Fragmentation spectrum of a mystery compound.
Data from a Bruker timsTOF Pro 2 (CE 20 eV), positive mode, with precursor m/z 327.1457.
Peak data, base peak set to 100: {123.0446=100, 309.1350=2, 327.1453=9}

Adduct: [M+H]+
Formula: C17H18N4O3
Smiles: Cc1cc(C(=O)Nc2cccc(OCCn3cncn3)c2)c(C)o1
Name: 2,5-dimethyl-N-{3-[2-(1H-1,2,4-triazol-1-yl)ethoxy]phenyl}furan-3-carboxamide
